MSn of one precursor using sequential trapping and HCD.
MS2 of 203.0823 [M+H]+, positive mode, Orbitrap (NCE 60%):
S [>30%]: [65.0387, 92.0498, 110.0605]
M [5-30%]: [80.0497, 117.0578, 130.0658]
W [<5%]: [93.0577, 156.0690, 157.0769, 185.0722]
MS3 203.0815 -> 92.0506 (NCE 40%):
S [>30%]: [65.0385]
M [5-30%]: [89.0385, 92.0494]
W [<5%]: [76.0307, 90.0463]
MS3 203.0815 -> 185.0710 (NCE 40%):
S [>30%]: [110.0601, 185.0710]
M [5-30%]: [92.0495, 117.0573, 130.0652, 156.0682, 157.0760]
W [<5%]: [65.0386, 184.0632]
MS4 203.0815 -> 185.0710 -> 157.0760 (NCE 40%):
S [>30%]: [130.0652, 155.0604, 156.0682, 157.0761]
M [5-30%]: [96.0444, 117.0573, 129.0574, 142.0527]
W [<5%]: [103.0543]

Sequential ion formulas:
C11H11N2O2+ -(H2O)-> C11H9N2O+ -(CO)-> C10H9N2+
- Assigned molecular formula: C11H10N2O2
- Structure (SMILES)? O=C(O)c1cccn1Cc1ccccn1
- Proposed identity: 1-(pyridin-2-ylmethyl)-1H-pyrrole-2-carboxylic acid
